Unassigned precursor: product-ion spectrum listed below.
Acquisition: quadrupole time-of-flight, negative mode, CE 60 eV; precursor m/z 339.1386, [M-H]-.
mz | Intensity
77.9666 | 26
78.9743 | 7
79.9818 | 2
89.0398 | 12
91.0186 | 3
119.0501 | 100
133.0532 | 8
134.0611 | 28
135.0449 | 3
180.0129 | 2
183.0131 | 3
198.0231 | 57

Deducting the [M-H]- adduct from the precursor gives 339.1386 + 1.0073 = 340.1459 Da.
10 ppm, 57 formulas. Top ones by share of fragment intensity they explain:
C16H24N2O4S +0.6 ppm, 100%
C15H22FN4O2P -1.7 ppm, 100%
C16H22ClFN4O -2.2 ppm, 100%
Fragment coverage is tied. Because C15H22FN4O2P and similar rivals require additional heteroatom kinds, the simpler C16H24N2O4S is chosen (+0.6 ppm; RDBE 6).
Top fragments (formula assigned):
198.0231 C8H8NO3S-, loss of C8H15NO
119.0501 C8H7O-, loss of C8H16N2O3S
89.0398 C7H5-, loss of C9H18N2O4S
78.9743 HNO2S-, loss of C16H22NO2
77.9666 NO2S-, loss of C16H23NO2
Suggested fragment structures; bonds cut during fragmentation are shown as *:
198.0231 *NS(=O)(=O)c1cccc2c1OCC2
119.0501 *c1cccc2c1OCC2
78.9743 *NS(*)(=O)=O
77.9666 *NS(*)(=O)=O
Answer: N-[(2S)-2-hydroxy-3-(piperidin-1-yl)propyl]-2,3-dihydro-1-benzofuran-7-sulfonamide; C16H24N2O4S; O=S(=O)(NCC(O)CN1CCCCC1)c1cccc2c1OCC2
Stereochemistry: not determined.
